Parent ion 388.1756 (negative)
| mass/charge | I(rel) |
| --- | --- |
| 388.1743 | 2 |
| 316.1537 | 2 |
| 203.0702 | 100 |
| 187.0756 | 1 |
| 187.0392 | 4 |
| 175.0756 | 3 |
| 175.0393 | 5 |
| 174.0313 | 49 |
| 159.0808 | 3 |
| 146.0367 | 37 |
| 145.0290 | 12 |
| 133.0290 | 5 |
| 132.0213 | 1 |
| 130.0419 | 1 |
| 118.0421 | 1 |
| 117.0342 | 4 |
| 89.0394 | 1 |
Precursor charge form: [M-H]-. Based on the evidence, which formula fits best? C21H27NO6. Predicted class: Carboxylic acids and derivatives. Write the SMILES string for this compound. CCCc1cc(=O)oc2cc(OC(C)C(=O)NC(CC(C)C)C(=O)O)ccc12. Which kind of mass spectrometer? Orbitrap ID-X, MSn scans merged into one pseudo-MS2. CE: merged NCE 20/30/40/60.
